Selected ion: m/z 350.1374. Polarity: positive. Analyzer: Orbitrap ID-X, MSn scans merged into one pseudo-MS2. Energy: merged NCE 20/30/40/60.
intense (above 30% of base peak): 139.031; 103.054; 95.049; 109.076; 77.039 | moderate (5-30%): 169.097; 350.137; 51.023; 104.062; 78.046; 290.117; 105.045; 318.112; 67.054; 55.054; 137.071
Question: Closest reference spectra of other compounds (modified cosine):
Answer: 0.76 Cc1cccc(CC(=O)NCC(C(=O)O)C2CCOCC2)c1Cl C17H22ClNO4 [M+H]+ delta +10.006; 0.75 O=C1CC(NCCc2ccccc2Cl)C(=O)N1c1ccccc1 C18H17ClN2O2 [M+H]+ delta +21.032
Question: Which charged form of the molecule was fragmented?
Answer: [M+H]+
Question: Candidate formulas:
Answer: C16H19F4NO3 (0.0 ppm), C16H20ClN5O2 (-1.2 ppm), C10H20F4N5O2P (+3.0 ppm); 37 CHNOPSFCl formulas within 5 ppm
Question: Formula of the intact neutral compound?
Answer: C16H20ClN5O2
Question: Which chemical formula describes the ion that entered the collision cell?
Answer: C16H21ClN5O2+
Question: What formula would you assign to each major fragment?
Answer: 139.031 C8H8Cl+, 103.054 C8H7+, 95.049 C6H7O+, 77.039 C6H5+, 51.023 C4H3+
Question: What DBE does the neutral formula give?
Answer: 9
Question: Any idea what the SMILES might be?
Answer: COC(=O)C1CCN(c2nnnn2CCc2ccc(Cl)cc2)CC1
